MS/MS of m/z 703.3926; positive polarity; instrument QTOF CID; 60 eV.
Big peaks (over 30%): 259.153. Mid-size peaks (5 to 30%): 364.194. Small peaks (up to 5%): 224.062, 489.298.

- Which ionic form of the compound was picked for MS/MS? [2M+Na]+
- Assign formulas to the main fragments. 259.153 C12H20N4NaO+
- From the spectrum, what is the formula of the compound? C18H24N6O
- Substructures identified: tertiary amine, nitrile, pyrrolidine
- Identify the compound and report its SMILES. CC(C)n1c(C2C(C3CC3)CCN2Cc2cc(C#N)c[nH]2)n[nH]c1=O
